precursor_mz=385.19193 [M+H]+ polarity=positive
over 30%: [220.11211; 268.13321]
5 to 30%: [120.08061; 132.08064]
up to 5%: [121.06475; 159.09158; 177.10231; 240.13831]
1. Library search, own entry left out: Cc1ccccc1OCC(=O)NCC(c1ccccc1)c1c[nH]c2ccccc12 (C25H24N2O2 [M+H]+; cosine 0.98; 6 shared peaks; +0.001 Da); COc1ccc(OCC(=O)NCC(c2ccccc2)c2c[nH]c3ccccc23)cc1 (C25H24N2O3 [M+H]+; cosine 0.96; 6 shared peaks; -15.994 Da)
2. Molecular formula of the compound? C25H24N2O2
3. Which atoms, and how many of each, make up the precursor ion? C25H25N2O2+
4. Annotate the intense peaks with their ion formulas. 268.13321 C17H18NO2+, 220.11211 C16H14N+, 132.08064 C9H10N+, 121.06475 C8H9O+, 120.08061 C8H10N+
5. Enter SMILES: Cc1cccc(OCC(=O)NCC(c2ccccc2)c2c[nH]c3ccccc23)c1
6. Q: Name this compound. N-[2-(1H-indol-3-yl)-2-phenylethyl]-2-(3-methylphenoxy)acetamide
7. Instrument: Orbitrap ID-X
8. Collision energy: 20% (normalized)
